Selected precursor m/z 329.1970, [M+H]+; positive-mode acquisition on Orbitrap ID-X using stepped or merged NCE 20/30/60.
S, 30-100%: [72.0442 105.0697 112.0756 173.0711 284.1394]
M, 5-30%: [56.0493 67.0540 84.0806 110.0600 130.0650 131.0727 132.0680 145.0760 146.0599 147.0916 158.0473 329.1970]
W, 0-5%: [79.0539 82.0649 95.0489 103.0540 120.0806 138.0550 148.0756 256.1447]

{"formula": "C18H24N4O2", "fragments": "284.1394 C16H18N3O2+, 173.0711 C10H9N2O+, 112.0756 C6H10NO+, 105.0697 C8H9+, 72.0442 C3H6NO+", "neutral_losses": "C2H7N (dimethylamine or ethylamine) to 284.1394", "groups": "urea, benzene ring, piperidine", "smiles": "Cc1ccccc1Cc1noc(C2CCN(C(=O)N(C)C)CC2)n1"}
